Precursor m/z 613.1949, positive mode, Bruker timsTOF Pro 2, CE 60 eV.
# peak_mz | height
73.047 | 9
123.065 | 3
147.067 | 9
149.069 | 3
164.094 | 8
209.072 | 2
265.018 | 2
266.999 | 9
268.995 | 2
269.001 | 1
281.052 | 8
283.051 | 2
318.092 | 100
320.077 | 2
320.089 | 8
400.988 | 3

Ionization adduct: [2M+Na]+. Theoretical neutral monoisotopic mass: 295.1024. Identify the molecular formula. C10H21N3O3S2. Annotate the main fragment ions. 318.092 C10H21N3NaO3S2+, 149.069 C6H10N2NaO+. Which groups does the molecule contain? amide, sulfonamide, thioether. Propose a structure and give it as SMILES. CC(C)N(C)C(=O)C1CSCN1S(=O)(=O)N(C)C.
